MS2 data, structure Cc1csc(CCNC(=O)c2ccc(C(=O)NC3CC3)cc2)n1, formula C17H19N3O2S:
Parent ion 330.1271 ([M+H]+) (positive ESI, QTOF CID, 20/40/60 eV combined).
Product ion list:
strong (>30%): 126.038
medium (5-30%): 330.127 273.070 188.071 160.077 104.027 73.011
weak (<5%): 205.097 132.021 115.055
